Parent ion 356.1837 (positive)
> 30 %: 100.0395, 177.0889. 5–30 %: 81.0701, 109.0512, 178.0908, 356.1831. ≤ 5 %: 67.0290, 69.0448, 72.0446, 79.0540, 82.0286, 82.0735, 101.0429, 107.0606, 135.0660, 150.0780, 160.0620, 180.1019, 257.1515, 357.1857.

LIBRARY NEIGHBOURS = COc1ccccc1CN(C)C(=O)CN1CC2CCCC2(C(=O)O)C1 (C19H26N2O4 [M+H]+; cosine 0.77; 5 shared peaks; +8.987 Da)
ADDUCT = [M+H]+
NEUTRAL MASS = 355.1757
FORMULA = C17H21N7O2
PRECURSOR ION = C17H22N7O2+
FRAGMENTS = 177.0889 C7H9N6+, 109.0512 C4H5N4+, 100.0395 C4H6NO2+, 81.0701 C6H9+, 72.0446 C3H6NO+
SMILES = Nc1nc(NC2CCC(N3C(=O)CCC3=O)CC2)cc(-n2cccn2)n1
INSTRUMENT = Bruker timsTOF Pro 2
COLLISION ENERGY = 40 eV
CCS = 184.7
